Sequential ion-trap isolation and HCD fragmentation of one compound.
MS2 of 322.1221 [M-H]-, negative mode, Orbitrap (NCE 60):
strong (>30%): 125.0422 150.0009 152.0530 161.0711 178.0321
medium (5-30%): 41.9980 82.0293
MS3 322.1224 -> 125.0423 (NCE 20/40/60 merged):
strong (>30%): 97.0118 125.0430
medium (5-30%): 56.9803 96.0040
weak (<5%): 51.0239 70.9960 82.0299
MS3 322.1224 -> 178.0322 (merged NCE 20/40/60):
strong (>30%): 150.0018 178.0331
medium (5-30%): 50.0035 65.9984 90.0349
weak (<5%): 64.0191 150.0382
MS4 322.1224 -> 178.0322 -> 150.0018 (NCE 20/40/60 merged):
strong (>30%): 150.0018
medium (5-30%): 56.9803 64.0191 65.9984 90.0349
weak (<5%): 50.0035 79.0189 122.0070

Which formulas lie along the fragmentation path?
C15H20N3O3S- -(C6H12N2O2)-> C9H8NOS- -(C2H4)-> C7H4NOS-
1. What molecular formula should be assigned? C15H21N3O3S
2. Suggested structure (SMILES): NC(=O)c1c(NC(=O)CN2CCOCC2)sc2c1CCCC2
3. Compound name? 2-[(morpholin-4-ylacetyl)amino]-4,5,6,7-tetrahydro-1-benzothiophene-3-carboxamide
